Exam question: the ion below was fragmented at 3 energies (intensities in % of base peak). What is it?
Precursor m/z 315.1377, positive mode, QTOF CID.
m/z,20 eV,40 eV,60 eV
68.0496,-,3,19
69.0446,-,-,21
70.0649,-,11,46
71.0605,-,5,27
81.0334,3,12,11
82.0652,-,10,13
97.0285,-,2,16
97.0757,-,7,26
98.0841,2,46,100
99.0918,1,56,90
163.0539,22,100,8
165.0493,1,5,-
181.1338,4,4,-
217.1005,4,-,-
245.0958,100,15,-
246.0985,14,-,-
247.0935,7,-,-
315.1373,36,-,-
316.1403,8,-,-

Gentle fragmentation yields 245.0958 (C10H17N2O3S+) as the main ion, while stronger fragmentation makes 98.0841 (C5H10N2+) the main ion.
Adduct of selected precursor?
[M+H]+
Assign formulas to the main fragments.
245.0958 C10H17N2O3S+; 163.0539 C5H11N2O2S+; 99.0918 C5H11N2+; 98.0841 C5H10N2+; 97.0757 C5H9N2+; 82.0652 C5H8N+; 81.0334 C5H5O+; 70.0649 C4H8N+
Best-fit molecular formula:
C14H22N2O4S
Elucidated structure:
Cc1ccc(S(=O)(=O)N2CCCN(C(=O)C(C)C)CC2)o1
Identify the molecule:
2-methyl-1-{4-[(5-methylfuran-2-yl)sulfonyl]-1,4-diazepan-1-yl}propan-1-one
